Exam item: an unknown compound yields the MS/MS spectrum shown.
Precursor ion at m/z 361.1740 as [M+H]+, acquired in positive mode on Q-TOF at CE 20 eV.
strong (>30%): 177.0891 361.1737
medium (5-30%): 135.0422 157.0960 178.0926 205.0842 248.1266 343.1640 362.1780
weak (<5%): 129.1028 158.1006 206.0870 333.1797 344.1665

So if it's [M+H]+, the molecule itself is 361.1740 - 1.0073 = 360.1667 Da.
Against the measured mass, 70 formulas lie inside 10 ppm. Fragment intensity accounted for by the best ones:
C17H23F3N2O3 +1.8 ppm, 93%
C15H20N8O3 +2.5 ppm, 93%
C15H28N4O2S2 +3.8 ppm, 90%
C11H24F3N6O2P +4.7 ppm, 93%
C13H30FN2O4PS +5.4 ppm, 93%
Candidates C17H23F3N2O3 and C15H20N8O3 share identical fragment coverage; final call C17H23F3N2O3 (+1.8 ppm, RDBE 6).
Explaining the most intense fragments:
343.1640 C17H22F3N2O2+, loss of water (H2O)
333.1797 C16H24F3N2O2+, loss of carbon monoxide (CO)
248.1266 C12H17F3NO+, loss of C5H7NO2
205.0842 C10H12F3O+, loss of C7H12N2O2
177.0891 C9H12F3+, loss of C8H12N2O3
157.0960 C7H13N2O2+, loss of C10H11F3O
135.0422 C6H6F3+, loss of C11H18N2O3
The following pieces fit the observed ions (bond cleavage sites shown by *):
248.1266 *CC(*)NC(=O)C1C2CCC(CC2)C1C(F)(F)F
205.0842 *C(=O)C1C2CCC(CC2)C1C(F)(F)F
177.0891 *C1C2CCC(CC2)C1C(F)(F)F
157.0960 *NC1CC(=O)N(C(C)C)C1=O
Taken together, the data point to rac-(2R,3R)-N-[2,5-dioxo-1-(propan-2-yl)pyrrolidin-3-yl]-3-(trifluoromethyl)bicyclo[2.2.2]octane-2-carboxamide (C17H23F3N2O3; CC(C)N1C(=O)CC(NC(=O)C2C3CCC(CC3)C2C(F)(F)F)C1=O).
